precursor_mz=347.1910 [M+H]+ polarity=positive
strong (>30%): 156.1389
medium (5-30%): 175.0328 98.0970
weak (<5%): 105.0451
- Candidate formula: C18H26N4OS
- Equivalents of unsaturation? 8
- What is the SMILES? CC(O)CN1CCC(CNCc2csc(-c3ccccn3)n2)CC1
- Instrument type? Bruker timsTOF Pro 2
- CE: 40 eV
- CCS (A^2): 173.8
